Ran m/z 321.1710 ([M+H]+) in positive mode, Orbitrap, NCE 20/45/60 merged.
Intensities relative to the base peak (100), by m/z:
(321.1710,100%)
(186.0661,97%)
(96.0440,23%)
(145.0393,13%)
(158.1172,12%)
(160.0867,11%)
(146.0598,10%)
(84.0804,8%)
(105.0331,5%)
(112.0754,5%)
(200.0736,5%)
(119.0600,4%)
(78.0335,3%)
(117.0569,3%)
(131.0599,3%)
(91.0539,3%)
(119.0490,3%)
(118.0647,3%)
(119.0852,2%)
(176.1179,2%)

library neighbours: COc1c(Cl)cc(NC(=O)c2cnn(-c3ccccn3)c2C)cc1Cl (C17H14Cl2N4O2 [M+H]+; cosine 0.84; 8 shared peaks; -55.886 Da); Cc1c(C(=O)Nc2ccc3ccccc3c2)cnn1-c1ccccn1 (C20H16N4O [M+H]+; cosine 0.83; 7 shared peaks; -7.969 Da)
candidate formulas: C19H20N4O (0.0 ppm), C11H22ClFN8 (-0.9 ppm), C19H28S2 (+1.5 ppm), C11H24N6O3S (+2.1 ppm); 15 CHNOPSFCl formulas within 5 ppm
formula: C19H20N4O
fragments: 186.0661 C10H8N3O+, 160.0867 C9H10N3+, 146.0598 C9H8NO+, 78.0335 C5H4N+
name: N-mesityl-5-methyl-1-(2-pyridinyl)-1H-pyrazole-4-carboxamide
smiles: Cc1cc(C)c(NC(=O)c2cnn(-c3ccccn3)c2C)c(C)c1
